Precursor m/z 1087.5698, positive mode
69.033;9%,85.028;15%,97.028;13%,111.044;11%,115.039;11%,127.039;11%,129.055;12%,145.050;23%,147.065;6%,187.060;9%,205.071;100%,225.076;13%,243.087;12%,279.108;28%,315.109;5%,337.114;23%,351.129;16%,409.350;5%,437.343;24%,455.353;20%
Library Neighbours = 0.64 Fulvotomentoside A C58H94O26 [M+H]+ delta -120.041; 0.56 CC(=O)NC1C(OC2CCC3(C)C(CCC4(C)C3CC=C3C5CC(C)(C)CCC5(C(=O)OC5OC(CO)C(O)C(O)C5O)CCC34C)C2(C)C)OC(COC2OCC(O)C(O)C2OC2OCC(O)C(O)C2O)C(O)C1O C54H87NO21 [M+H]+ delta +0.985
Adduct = [M+H]+
Formula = C54H86O22
Rdbe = 12
Class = Prenol lipids / Terpene glycosides
Smiles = CC(=O)OC1C(O)COC(OC2C(C)OC(OC3C(OC4C(OC5CCC6(C)C(CCC7(C)C6CC=C6C8CC(C)(C)CCC8(C(=O)O)CCC67C)C5(C)CO)OC(CO)C(O)C4O)OCC(O)C3O)C(O)C2O)C1O
Instrument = Orbitrap ID-X
Collision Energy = NCE 15/20/60 merged
